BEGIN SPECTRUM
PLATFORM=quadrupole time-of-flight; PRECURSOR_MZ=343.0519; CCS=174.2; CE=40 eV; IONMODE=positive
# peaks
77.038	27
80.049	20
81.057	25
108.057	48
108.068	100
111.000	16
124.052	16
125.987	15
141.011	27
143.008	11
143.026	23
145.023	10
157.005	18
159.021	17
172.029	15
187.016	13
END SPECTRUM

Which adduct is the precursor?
[M+H]+
Proposed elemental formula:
C14H15ClN2O4S
Tentative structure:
COc1cc(S(=O)(=O)Nc2cccc(C)n2)c(OC)cc1Cl
